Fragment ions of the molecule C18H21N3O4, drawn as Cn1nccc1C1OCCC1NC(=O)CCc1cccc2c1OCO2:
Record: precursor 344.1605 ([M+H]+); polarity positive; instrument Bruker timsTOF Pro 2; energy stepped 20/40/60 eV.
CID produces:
135.0451[52] <C8H7O2+>, 138.1034[15] <C7H12N3+>, 149.0606[10] <C9H9O2+>, 150.1034[23] <C8H12N3+>, 151.0884[31] <C8H11N2O+>, 168.1142[100] <C8H14N3O+>, 262.1082[17] <C14H16NO4+>, 344.1610[79] <C18H22N3O4+>
Collision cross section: 174.5
